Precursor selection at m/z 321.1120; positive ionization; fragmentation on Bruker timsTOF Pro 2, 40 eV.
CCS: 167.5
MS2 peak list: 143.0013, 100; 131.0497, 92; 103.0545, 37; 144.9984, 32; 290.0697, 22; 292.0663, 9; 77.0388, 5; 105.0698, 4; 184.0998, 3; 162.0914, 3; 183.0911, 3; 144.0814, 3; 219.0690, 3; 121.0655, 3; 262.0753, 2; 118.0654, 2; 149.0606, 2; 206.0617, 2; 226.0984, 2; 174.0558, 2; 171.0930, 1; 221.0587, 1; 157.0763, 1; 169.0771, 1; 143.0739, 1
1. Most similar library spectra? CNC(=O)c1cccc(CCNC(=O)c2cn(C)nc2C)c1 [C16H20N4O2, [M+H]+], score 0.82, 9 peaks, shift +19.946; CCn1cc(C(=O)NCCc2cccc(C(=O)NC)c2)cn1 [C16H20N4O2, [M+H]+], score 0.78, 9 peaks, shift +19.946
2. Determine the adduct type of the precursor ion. [M+H]+
3. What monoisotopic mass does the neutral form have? 320.1040
4. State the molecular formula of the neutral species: C15H17ClN4O2
5. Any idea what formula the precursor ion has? C15H18ClN4O2+
6. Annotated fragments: 290.0697 C14H13ClN3O2+; 162.0914 C10H12NO+; 143.0013 C5H4ClN2O+; 131.0497 C9H7O+; 105.0698 C8H9+; 103.0545 C8H7+; 77.0388 C6H5+
7. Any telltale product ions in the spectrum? 77.0388 = phenyl
8. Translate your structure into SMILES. Cn1cc(Cl)c(C(=O)NCCc2cccc(C(=O)NC)c2)n1
